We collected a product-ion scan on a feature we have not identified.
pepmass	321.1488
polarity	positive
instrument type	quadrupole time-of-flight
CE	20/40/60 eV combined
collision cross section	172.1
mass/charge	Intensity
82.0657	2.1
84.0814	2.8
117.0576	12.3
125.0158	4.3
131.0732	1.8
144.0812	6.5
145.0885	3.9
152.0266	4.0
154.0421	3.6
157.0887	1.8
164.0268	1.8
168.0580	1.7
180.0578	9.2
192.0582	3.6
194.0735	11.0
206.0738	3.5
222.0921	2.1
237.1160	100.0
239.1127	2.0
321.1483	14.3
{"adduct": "[M+H]+", "formula": "C16H21ClN4O", "smiles": "Cc1nnc(CN2CCCN(c3cccc(Cl)c3C)CC2)o1"}
